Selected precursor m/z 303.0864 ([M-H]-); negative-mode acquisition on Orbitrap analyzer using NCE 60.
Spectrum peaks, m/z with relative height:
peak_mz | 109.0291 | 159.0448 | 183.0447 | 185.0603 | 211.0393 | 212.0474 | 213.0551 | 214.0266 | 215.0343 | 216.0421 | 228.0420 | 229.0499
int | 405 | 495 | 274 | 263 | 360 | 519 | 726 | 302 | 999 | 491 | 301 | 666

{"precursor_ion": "C16H15O6-", "formula": "C16H16O6", "name": "(R)-7-(Hydroxymethyl)-7,8-dihydro-6H-dibenzo[b,d]oxocine-3,7,10,11-tetraol", "smiles": "OCC1(O)COc2cc(O)ccc2-c2cc(O)c(O)cc2C1", "main_family": "Fabaceae"}
